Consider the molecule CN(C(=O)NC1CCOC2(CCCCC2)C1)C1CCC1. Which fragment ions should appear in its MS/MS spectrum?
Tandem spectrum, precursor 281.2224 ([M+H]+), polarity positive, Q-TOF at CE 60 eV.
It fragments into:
65.0392	4	C5H5+
67.0549	29	C5H7+
69.0703	3	C5H9+
71.0497	2	C4H7O+
75.0561	9	C2H7N2O+
77.0391	100	C6H5+
79.0548	73	C6H7+
81.0706	61	C6H9+
82.0652	4	C5H8N+
84.0812	25	C5H10N+
86.0971	9	C5H12N+
91.0547	68	C7H7+
93.0701	48	C7H9+
95.0859	4	C7H11+
99.0812	4	C6H11O+
105.0707	13	C8H9+
107.0860	19	C8H11+
109.1014	5	C8H13+
112.0765	4	C6H10NO+
129.1027	4	C6H13N2O+
